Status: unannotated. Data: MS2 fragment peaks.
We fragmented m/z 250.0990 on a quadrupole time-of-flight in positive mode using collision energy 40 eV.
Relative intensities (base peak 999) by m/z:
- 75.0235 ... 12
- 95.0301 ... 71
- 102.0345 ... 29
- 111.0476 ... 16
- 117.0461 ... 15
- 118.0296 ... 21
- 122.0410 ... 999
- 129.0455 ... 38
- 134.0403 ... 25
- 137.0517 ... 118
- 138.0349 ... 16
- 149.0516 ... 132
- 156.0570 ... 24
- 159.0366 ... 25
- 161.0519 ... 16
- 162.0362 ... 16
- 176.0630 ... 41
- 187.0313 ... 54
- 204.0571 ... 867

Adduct [M+H]+ -> M = 250.0990 - 1.0073 = 249.0917 Da
We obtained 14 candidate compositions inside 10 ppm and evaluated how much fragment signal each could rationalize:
C13H16NO2P -0.6 ppm, 53%
C12H12FN3O2 +1.5 ppm, 97%
C7H15N5O3S +8.7 ppm, 94%
Fragment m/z 95.0301 (C6H4F+) is derivable from C12H12FN3O2 only; C7H15N5O3S lacks the atoms for it.
Final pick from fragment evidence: C12H12FN3O2, at +1.5 ppm, RDBE 8.
Annotated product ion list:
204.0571 C10H7FN3O+, loss of ethanol (C2H6O)
187.0313 C10H4FN2O+, loss of C2H9NO
176.0630 C9H7FN3+, loss of C3H6O2 (methyl acetate or propionic acid)
95.0301 C6H4F+, loss of C6H9N3O2
Fragment-to-structure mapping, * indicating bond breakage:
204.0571 *C(=O)c1ncn(-c2ccccc2F)c1N
187.0313 *C(=O)c1ncn(-c2ccccc2F)c1*
176.0630 *c1ncn(-c2ccccc2F)c1N
95.0301 *c1ccccc1F
Structure: C(=O)(OCC)c1ncn(-c2ccccc2F)c1N (C12H12FN3O2).
